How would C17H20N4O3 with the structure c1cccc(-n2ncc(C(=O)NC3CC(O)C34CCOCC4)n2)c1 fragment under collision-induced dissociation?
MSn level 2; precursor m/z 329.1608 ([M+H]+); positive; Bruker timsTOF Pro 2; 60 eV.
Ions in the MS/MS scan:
172.051 100 C9H6N3O+
117.046 75
116.050 39 C8H6N+
89.039 37 C7H5+
77.039 36 C6H5+
90.035 14 C6H4N+
91.055 12 C7H7+
79.055 7 C6H7+
105.071 5 C8H9+
93.071 5 C7H9+
103.055 5 C8H7+
65.039 4 C5H5+
145.041 3
67.055 3 C5H7+
95.086 2 C7H11+
CCS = 180.2
